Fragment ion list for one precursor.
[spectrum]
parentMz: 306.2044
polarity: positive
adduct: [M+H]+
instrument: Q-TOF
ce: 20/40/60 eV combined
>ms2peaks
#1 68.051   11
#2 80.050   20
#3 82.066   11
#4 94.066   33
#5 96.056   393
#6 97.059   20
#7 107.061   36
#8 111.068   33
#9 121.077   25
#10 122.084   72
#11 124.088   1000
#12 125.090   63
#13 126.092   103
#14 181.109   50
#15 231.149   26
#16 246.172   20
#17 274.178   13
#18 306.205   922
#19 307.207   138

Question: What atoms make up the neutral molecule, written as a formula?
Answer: C14H23N7O
Question: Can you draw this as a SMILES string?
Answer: CCn1nc(C)c(CN2CC(OC)C(c3cn(C)nn3)C2)n1
